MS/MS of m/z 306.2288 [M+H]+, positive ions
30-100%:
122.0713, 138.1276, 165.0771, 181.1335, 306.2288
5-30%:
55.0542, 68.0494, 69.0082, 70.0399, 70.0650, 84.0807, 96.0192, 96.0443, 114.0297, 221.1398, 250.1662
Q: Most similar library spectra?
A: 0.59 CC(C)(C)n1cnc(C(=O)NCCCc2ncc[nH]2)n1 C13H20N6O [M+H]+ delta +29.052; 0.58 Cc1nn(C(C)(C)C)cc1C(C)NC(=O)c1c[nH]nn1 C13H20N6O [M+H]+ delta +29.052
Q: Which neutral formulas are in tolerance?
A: C16H27N5O (-0.1 ppm), C16H35NS2 (+1.4 ppm), C15H31NO5 (+4.3 ppm); 4 CHNOPSFCl formulas within 5 ppm
Q: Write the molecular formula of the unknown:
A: C16H27N5O
Q: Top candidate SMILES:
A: O=C(NC1CC(N2CCCCC2)C1)c1ncn(C(C)(C)C)n1
Q: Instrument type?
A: Orbitrap ID-X, MSn scans merged into one pseudo-MS2
Q: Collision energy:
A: NCE 20/40/45/60 merged
